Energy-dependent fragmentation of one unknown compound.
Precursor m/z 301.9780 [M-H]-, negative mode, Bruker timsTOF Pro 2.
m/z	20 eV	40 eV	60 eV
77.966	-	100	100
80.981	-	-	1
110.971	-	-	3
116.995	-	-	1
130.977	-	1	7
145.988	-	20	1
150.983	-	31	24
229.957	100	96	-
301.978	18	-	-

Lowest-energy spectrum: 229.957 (C5H3F3NO2S2-) on top. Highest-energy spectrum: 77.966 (NO2S-) on top.
Can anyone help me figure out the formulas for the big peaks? 229.957 C5H3F3NO2S2-; 150.983 C5H2F3S-; 77.966 NO2S-. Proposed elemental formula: C8H8F3NO4S2. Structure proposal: O=C(O)CCNS(=O)(=O)c1ccc(C(F)(F)F)s1.
